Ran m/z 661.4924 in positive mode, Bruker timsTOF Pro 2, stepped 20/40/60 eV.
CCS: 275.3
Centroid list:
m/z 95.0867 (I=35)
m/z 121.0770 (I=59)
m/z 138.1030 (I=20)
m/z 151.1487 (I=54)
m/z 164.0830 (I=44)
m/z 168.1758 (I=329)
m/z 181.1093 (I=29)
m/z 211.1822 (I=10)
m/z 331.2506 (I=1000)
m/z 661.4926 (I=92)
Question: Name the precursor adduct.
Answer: [2M+H]+
Question: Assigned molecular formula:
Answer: C19H30N4O
Question: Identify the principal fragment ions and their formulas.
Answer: 331.2506 C19H31N4O+; 168.1758 C11H22N+; 121.0770 C7H9N2+
Question: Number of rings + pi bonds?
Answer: 7
Question: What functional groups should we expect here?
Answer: urea, pyrazole
Question: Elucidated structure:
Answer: C1CCCC2(C1)CCC(NC(=O)NC1CCc3cn[nH]c3C1)CC2
